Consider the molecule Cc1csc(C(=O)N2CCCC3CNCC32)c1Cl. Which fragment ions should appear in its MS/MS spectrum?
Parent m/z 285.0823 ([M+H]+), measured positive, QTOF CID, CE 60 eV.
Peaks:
Low (up to 5%): [68.9796, 70.9950]
Mid (5 to 30%): [78.9403, 86.9996, 94.9951, 96.0030, 130.9722]
High (over 30%): [158.9673]
